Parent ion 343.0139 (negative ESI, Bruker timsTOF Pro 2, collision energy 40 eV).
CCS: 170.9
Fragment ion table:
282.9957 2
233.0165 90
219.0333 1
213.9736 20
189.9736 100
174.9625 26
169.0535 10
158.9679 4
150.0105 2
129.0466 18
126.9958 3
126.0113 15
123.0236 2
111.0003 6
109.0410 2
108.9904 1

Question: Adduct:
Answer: [M-H]-
Question: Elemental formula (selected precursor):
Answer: C11H11ClF3N2O3S-
Question: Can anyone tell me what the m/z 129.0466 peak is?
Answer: C5H6FN2O-
Question: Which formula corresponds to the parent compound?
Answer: C11H12ClF3N2O3S
Question: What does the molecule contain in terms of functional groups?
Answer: amide; sulfonamide; benzene ring; trifluoromethyl; aryl chloride
Question: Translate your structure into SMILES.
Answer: O=C(CC(F)(F)F)NCCNS(=O)(=O)c1cccc(Cl)c1
